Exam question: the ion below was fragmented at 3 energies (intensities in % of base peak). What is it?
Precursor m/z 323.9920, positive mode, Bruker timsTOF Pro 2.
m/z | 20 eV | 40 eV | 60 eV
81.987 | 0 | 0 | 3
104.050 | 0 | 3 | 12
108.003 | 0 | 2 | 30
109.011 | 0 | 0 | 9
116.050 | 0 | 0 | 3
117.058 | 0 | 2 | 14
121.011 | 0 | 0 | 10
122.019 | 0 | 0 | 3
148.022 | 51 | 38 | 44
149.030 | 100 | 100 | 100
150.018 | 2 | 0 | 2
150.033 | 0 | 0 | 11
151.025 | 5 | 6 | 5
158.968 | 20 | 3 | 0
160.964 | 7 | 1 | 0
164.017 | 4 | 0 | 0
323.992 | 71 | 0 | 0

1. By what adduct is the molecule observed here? [M+H]+
2. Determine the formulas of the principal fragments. 158.968 C6H4ClOS+, 149.030 C8H7NS+, 148.022 C8H6NS+, 108.003 C6H4S+
3. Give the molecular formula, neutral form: C14H10ClNO2S2
4. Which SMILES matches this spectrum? O=S(=O)(Cc1nc2ccccc2s1)c1ccc(Cl)cc1
